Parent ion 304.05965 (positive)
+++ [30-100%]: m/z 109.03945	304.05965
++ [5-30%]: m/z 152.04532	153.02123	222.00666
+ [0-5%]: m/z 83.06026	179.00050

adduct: [M+H]+
neutral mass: 303.0523
formula: C13H10ClN5O2
smiles: Cn1nccc1C(=O)Nc1nnc(-c2ccccc2Cl)o1
instrument: Orbitrap ID-X
collision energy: 20% (normalized)
